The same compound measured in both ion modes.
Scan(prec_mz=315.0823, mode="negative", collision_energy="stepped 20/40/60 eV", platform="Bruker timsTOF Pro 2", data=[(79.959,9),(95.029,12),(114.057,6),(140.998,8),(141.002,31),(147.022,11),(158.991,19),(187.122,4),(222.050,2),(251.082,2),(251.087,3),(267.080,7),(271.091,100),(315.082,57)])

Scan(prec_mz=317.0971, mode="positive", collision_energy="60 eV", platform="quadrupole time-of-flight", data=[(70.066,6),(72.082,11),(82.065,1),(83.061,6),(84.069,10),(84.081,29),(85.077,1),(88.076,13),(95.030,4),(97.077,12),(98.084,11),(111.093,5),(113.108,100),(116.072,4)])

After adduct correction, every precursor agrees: 316.0896 from 315.0823 as [M-H]-; 316.0898 from 317.0971 as [M+H]+.
1. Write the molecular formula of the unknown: C13H17FN2O4S
2. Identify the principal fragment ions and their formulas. from the [M+H]+ precursor, 113.108 C6H13N2+; 97.077 C5H9N2+; 88.076 C4H10NO+; 84.081 C5H10N+; 72.082 C4H10N+
3. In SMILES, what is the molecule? CC(C(=O)O)N1CCN(S(=O)(=O)c2ccccc2F)CC1
4. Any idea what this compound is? 2-[4-(2-fluorobenzenesulfonyl)piperazin-1-yl]propanoic acid
